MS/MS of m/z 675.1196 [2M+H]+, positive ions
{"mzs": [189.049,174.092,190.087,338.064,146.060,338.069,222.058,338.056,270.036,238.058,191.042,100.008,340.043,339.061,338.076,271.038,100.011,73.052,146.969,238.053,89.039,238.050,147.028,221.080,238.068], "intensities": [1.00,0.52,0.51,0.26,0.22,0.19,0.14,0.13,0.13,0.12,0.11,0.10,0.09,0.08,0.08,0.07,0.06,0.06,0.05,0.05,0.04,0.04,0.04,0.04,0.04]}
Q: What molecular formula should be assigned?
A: C14H15N3O3S2
Q: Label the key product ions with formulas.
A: 270.036 C10H12N3O2S2+, 222.058 C11H12NO2S+, 174.092 C11H12NO+, 146.969 C3H3N2OS2+, 146.060 C9H8NO+
Q: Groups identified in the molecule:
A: amide; sulfonamide; benzene ring; thiazole
Q: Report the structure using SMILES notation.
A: O=C(NCc1ccc(S(=O)(=O)Nc2nccs2)cc1)C1CC1
Q: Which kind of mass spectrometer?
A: Bruker timsTOF Pro 2
Q: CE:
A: 60 eV
Q: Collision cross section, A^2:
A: 241.5
